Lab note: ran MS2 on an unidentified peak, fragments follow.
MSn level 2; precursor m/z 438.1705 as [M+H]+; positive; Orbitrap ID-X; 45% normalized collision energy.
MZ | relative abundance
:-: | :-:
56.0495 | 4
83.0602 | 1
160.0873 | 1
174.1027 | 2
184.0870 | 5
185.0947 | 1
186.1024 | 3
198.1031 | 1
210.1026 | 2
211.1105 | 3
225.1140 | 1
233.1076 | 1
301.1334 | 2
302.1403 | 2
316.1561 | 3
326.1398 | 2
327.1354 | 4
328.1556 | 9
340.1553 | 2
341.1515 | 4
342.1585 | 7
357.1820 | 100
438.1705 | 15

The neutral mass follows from [M+H]+ as 438.1705 - 1.0073 = 437.1632 Da.
formula_candidates=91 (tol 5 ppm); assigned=C21H23N7O2S; error=-0.4 ppm; rdbe=14
Given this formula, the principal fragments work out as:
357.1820 C21H21N6+, loss of H3NO2S
342.1585 C20H18N6+, loss of CH6NO2S
341.1515 C20H17N6+, loss of CH7NO2S
328.1556 C20H18N5+, loss of CH6N2O2S
184.0870 C11H10N3+, loss of C10H14N4O2S
The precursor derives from Pazopanib (C21H23N7O2S), SMILES Cc1ccc(Nc2nccc(N(C)c3ccc4c(C)n(C)nc4c3)n2)cc1S(N)(=O)=O.
